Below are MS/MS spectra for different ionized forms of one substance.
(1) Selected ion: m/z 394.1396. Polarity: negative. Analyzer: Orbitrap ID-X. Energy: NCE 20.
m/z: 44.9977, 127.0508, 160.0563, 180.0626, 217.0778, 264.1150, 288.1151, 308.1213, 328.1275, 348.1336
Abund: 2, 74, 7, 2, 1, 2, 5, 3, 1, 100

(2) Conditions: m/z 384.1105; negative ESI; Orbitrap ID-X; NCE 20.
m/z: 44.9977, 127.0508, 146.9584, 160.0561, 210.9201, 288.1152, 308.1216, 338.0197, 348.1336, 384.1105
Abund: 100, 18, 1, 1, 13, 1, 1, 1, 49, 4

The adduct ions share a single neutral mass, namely 349.1414 from 394.1396 as [M+HCOO]-; 349.1411 from 384.1105 as [M+Cl]-.
1. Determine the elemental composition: C15H19F4N3O2
2. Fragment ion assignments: from the [M+HCOO]- precursor, 348.1336 C15H18F4N3O2-; 308.1213 C15H16F2N3O2-; 288.1151 C15H15FN3O2-; 160.0563 C10H7FN-; 127.0508 C5H7N2O2-
3. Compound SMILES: CCNC(=O)CNC(=O)C(NCC(F)(F)F)c1ccc(F)cc1C
